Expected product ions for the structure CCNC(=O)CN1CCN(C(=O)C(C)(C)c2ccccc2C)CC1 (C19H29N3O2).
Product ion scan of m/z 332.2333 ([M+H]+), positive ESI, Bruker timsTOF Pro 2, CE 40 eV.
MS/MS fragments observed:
mz|RA|assignment
93.070|4|C7H9+
99.092|20|C5H11N2+
105.070|86|
133.102|100|C10H13+
172.145|5|C8H18N3O+
